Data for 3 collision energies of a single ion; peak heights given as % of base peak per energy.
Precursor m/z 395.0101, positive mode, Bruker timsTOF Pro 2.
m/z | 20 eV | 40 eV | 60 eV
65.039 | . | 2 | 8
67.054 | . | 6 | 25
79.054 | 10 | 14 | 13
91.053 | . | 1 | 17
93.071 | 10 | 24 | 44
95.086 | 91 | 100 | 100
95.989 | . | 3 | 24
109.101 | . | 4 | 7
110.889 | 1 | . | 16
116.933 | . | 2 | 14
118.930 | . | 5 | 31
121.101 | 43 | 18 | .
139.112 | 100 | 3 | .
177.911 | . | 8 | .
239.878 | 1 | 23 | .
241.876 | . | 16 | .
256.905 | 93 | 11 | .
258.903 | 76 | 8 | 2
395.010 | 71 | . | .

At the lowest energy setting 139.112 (C9H15O+) is the base peak; at the highest, 95.086 (C7H11+) is.
Adduct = [M+H]+
Fragments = 256.905 C4H6BrN2O2S2+, 239.878 C4H3BrNO2S2+, 139.112 C9H15O+, 121.101 C9H13+, 95.989 C4H2NS+, 95.086 C7H11+, 93.071 C7H9+, 91.053 C7H7+
Formula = C13H19BrN2O3S2
Smiles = Cc1nc(S(=O)(=O)NC2CCCC23CCOCC3)sc1Br
